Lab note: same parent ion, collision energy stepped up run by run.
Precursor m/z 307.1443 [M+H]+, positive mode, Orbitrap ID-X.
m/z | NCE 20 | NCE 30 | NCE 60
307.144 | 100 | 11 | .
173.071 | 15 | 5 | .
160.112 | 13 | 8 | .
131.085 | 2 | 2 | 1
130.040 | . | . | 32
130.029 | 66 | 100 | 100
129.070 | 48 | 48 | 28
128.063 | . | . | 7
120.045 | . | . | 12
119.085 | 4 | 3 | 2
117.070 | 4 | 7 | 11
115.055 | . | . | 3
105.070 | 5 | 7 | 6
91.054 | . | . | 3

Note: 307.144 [C19H19N2O2+] is the top peak at low CE, replaced by 130.029 [C8H4NO+] once the energy is high.
FORMULA: C19H18N2O2
SMILES: CN(CC1Cc2ccccc2CO1)C(=O)c1ccc(C#N)cc1
